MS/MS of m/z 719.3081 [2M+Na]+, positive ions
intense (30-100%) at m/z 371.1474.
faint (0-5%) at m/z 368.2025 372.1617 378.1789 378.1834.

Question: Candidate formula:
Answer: C20H20N4O2
Question: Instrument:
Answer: Bruker timsTOF Pro 2
Question: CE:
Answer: stepped 20/40/60 eV
Question: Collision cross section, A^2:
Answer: 256.9
